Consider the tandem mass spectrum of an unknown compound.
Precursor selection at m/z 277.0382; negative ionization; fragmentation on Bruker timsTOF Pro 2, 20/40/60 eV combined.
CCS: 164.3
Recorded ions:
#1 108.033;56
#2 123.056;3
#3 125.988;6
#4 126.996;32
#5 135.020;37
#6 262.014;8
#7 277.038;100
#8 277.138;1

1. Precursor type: [M-H]-
2. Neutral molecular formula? C13H11ClN2O3
3. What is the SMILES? c1cc(C(=O)Nc2cccnc2OC)cc(Cl)c1O
